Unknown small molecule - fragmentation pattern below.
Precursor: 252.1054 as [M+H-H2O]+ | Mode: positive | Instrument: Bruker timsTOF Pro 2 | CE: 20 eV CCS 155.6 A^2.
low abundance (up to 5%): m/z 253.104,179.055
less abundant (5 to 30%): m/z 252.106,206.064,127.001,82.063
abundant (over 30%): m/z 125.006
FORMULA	C13H19NO3S
GROUPS	amide; alcohol; thiophene
SMILES	CCOC1CC(O)(CNC(=O)c2ccc(C)s2)C1
